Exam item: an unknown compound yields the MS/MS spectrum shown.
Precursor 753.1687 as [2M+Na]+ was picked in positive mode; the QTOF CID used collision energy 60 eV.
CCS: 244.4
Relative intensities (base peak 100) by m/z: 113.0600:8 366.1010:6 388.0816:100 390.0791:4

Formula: C15H18F3NO4S
Groups: amide; sulfone; benzene ring; trifluoromethyl
Smiles: CS(=O)(=O)c1cc(CNC(=O)C2CCOCC2)cc(C(F)(F)F)c1
